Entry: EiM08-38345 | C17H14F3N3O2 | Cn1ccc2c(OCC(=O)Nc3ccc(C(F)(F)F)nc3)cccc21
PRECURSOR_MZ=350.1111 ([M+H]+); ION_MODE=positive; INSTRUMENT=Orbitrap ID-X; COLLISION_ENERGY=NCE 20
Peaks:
strong (>30%): 147.0679 [C9H9NO+] 160.0758 [C10H10NO+] 350.1114 [C17H15F3N3O2+]
medium (5-30%): 132.0808 [C9H10N+] 146.0601 [C9H8NO+] 148.0756 [C9H10NO+] 178.0865 188.0708 [C11H10NO2+]
weak (<5%): 163.0477 [C6H6F3N2+] 177.0660 203.0433 [C8H6F3N2O+] 204.0509 [C8H7F3N2O+]
